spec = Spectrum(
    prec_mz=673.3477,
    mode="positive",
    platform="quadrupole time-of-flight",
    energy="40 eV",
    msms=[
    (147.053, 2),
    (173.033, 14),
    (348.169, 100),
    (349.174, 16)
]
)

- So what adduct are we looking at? [2M+Na]+
- Neutral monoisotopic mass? 325.1790
- Best-fit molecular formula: C19H23N3O2
- Suggested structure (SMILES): Cc1ccc(CN(C(=O)c2nc(C)c(C)[nH]c2=O)C2CC2)cc1C
